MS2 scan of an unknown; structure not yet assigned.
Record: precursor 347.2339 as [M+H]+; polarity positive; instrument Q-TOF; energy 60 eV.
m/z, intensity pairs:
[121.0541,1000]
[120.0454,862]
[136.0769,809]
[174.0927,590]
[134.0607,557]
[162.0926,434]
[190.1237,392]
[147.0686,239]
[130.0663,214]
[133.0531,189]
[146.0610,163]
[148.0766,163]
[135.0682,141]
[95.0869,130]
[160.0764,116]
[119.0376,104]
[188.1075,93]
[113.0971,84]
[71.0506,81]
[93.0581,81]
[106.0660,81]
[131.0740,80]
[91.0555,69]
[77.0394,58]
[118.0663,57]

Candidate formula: C20H30N2O3
Predicted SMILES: CCC1OCCCC1C(=O)NC1CCN(c2ccccc2OC)CC1
